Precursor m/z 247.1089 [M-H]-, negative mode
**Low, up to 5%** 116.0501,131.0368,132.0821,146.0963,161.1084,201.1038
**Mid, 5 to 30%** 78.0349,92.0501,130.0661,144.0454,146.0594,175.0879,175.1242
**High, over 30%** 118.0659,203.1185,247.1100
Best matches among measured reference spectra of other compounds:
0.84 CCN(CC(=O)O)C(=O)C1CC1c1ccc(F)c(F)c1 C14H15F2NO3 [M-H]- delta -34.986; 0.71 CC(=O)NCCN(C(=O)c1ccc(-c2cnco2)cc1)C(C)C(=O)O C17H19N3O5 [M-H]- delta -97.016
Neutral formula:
C13H16N2O3
Ion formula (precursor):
C13H15N2O3-
Fragment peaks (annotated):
203.1185 C12H15N2O-; 144.0454 C9H6NO-; 118.0659 C8H8N-
Annotated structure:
n1cccc(C2CC2C(=O)N(C)C(C)C(=O)O)c1
MS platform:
Bruker timsTOF Pro 2
Energy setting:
20 eV
CCS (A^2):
159.1
